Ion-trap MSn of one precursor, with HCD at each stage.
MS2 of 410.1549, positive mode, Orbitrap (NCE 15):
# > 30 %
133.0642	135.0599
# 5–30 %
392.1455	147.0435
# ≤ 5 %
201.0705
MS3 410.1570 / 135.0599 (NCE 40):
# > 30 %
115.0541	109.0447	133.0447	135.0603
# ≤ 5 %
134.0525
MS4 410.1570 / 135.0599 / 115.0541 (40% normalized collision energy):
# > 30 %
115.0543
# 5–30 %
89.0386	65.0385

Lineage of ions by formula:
C24H22F2NO3+, minus C15H14FNO3 gives C9H8F+, minus FH gives C9H7+
- So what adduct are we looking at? [M+H]+
- Which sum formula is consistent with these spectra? C24H21F2NO3
- Can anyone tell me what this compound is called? Ezetimibe
- Give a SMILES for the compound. O=C1C(CCC(O)c2ccc(F)cc2)C(c2ccc(O)cc2)N1c1ccc(F)cc1
